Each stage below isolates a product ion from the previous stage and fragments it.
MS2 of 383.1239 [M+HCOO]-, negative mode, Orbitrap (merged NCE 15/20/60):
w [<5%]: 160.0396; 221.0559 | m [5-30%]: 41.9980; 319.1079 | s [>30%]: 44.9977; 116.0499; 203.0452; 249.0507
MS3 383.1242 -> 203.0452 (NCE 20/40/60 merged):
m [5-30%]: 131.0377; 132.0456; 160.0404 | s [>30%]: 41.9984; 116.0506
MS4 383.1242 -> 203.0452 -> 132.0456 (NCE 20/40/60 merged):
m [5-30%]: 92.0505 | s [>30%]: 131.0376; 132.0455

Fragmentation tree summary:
C20H19N2O6- -(C10H12O3)-> C10H7N2O3- -(C2HNO2)-> C8H6NO-
formula	C19H18N2O4
smiles	CC(C(=O)c1ccccc1)C1(O)C(=O)N(CC(N)=O)c2ccccc21
